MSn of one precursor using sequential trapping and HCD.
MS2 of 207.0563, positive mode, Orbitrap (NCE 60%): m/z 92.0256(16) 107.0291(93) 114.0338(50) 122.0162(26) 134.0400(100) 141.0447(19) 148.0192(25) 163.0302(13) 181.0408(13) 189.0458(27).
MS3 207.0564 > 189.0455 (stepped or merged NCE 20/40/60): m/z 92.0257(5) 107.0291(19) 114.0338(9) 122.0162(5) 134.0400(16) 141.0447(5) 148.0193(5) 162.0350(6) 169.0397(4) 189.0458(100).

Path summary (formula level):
C10H8FN2O2+ -(H2O)-> C10H6FN2O+
Adduct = [M+H]+
Formula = C10H7FN2O2
Smiles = O=C(O)c1c(F)cccc1-n1cccn1
